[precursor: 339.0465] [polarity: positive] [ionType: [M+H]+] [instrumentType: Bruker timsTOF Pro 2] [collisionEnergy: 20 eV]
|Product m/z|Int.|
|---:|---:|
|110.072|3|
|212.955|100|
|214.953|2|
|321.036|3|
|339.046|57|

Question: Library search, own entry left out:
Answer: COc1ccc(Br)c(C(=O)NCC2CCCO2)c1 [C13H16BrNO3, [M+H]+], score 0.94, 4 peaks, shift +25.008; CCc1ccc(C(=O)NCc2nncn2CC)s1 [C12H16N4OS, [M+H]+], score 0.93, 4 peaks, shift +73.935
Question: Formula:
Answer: C13H15BrN4O2
Question: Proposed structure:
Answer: CCn1cnnc1CNC(=O)c1ccc(OC)c(Br)c1
